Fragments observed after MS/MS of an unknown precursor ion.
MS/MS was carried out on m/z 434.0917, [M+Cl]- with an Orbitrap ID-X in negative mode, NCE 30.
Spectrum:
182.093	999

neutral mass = 399.1228
precursor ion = C18H20ClF3N3O2S-
formula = C18H20F3N3O2S
rdbe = 9
groups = amide; primary amine; benzene ring; thiazole; trifluoromethyl
smiles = NC(C(=O)Nc1ncc(Cc2ccc(C(F)(F)F)cc2)s1)C1CCOCC1
